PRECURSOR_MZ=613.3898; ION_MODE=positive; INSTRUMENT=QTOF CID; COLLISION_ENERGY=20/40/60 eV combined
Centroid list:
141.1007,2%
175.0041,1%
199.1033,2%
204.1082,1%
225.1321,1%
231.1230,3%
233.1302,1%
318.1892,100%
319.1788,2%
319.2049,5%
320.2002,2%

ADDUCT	[2M+Na]+
FORMULA	C14H25N5O2
SMILES	CCn1ncc(CN2CCCC(O)(CC(=O)N(C)C)C2)n1
